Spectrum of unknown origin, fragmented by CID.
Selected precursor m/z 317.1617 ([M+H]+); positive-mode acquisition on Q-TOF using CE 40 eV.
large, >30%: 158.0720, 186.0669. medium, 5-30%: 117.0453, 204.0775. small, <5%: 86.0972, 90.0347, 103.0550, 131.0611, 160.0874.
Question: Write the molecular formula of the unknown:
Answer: C16H20N4O3
Question: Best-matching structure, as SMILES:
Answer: CC(OC(=O)c1cccc(-c2n[nH]c(C)n2)c1)C(=O)NC(C)C
